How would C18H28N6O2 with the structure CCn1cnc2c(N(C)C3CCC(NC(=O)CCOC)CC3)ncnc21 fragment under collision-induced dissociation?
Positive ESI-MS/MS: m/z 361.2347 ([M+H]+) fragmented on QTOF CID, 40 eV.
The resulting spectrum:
# +++ (over 30%)
178.1094 [C8H12N5+]
# ++ (5 to 30%)
81.0700 [C6H9+]; 87.0441 [C4H7O2+]; 98.0966 [C6H12N+]; 104.0708 [C4H10NO2+]; 150.0781 [C6H8N5+]; 184.1335 [C10H18NO2+]
# + (up to 5%)
79.0543 [C6H7+]; 152.1074 [C9H14NO+]; 258.1715 [C14H20N5+]
Ion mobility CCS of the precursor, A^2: 187.4
